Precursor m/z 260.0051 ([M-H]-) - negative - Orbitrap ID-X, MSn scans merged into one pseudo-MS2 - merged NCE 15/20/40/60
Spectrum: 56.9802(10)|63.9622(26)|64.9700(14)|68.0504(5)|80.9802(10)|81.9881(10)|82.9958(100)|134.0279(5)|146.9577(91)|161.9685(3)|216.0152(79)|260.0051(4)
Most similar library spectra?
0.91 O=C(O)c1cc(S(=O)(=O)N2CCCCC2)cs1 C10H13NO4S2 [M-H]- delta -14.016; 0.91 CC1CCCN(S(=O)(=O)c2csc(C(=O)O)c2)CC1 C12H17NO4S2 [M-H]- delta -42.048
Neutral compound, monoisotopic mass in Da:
261.0129
What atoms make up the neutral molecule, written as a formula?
C9H11NO4S2
Formula, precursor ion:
C9H10NO4S2-
Which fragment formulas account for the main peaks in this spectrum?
216.0152 C8H10NO2S2-; 146.9577 C4H3O2S2-; 82.9958 C4H3S-
2D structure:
c1(S(=O)(=O)N2CCCC2)csc(C(=O)O)c1
